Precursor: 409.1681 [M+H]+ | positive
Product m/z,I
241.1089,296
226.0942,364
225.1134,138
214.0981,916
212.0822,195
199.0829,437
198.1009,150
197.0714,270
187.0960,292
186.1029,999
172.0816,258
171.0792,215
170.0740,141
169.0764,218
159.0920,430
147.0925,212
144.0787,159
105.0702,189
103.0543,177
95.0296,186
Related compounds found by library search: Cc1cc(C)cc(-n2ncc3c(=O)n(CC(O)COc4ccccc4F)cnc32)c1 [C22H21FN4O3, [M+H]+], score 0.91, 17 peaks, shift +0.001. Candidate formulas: C22H21FN4O3 (+2.6 ppm), C16H23F3N4O5 (-3.0 ppm), C14H28F4N4OS2 (-7.9 ppm); 153 CHNOPSFCl formulas within 10 ppm. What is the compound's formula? C22H21FN4O3. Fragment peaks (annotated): 241.1089 C13H13N4O+; 225.1134 C13H13N4+; 105.0702 C8H9+; 103.0543 C8H7+; 95.0296 C6H4F+. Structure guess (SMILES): Cc1cc(C)cc(-n2ncc3c(=O)n(CC(O)COc4ccc(F)cc4)cnc32)c1. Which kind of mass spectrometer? Bruker timsTOF Pro 2. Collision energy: 60 eV. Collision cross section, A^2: 199.0.
